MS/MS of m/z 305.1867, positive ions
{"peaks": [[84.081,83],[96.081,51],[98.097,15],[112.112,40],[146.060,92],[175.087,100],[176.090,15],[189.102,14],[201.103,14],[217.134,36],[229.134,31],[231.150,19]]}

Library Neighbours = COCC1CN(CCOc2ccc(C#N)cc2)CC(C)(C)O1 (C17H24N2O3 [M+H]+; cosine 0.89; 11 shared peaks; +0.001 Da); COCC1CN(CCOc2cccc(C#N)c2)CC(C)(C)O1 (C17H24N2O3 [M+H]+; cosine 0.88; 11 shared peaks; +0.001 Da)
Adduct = [M+H]+
Formula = C17H24N2O3
Smiles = COCC1CN(CCOc2ccccc2C#N)CC(C)(C)O1
Instrument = Bruker timsTOF Pro 2
Collision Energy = 40 eV
Ccs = 171.6
